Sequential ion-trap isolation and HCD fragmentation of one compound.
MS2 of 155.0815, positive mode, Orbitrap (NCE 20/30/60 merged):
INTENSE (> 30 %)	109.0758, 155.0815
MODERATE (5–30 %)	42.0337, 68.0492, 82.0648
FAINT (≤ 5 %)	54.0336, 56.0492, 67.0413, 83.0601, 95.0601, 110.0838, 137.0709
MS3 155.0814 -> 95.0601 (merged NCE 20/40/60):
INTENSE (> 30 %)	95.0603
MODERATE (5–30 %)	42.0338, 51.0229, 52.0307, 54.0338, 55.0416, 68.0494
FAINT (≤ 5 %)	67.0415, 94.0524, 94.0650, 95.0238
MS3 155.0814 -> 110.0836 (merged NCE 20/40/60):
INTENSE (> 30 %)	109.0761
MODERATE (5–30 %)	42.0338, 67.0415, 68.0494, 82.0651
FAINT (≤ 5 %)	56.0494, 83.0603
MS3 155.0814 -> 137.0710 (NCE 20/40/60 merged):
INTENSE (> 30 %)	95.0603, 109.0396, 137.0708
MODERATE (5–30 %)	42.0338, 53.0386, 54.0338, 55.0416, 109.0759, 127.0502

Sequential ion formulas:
C7H11N2O2+ -(C2H4O2)-> C5H7N2+
C7H11N2O2+ -(CHO2)-> C6H10N2+
C7H11N2O2+ -(H2O)-> C7H9N2O+
Precursor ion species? [M+H]+
State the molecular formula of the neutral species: C7H10N2O2
Identify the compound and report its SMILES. CC(C(=O)O)c1cnn(C)c1
